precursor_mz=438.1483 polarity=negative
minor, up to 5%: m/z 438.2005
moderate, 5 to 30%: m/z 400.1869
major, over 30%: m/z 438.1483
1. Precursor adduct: [M-H]-
2. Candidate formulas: C18H32Cl2N3O3P (-0.6 ppm), C23H25N3O4S (-2.3 ppm), C21H19F2N7O2 (-2.9 ppm), C12H31Cl2N7O4S (+4.7 ppm); 101 CHNOPSFCl formulas within 5 ppm
3. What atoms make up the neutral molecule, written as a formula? C23H25N3O4S
4. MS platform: Orbitrap ID-X
5. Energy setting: 20% (normalized)
